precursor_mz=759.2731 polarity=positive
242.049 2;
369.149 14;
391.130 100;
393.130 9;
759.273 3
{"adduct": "[2M+Na]+", "formula": "C17H24N2O5S", "precursor_ion": "C34H48N4NaO10S2+", "smiles": "CC1CCCN(C(=O)CN(C)S(=O)(=O)c2ccc3c(c2)OCCO3)C1", "instrument": "Bruker timsTOF Pro 2", "collision_energy": "20/40/60 eV combined", "ccs": "283.9"}
